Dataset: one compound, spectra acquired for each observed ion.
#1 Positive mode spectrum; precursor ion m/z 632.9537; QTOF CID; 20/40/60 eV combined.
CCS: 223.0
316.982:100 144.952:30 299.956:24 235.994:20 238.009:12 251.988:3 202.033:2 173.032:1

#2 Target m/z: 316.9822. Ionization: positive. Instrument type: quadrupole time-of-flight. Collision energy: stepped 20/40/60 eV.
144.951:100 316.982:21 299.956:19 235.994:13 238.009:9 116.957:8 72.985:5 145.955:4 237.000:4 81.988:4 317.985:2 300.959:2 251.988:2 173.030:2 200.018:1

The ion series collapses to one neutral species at 315.9732 from 632.9537 as [2M+H]+, 315.9749 from 316.9822 as [M+H]+.
Q: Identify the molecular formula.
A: C11H9ClN2O3S2
Q: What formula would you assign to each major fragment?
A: from the [2M+H]+ precursor, 316.982 C11H10ClN2O3S2+; 299.956 C11H7ClNO3S2+
Q: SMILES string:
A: NS(=O)(=O)c1ccc(NC(=O)c2sccc2Cl)cc1
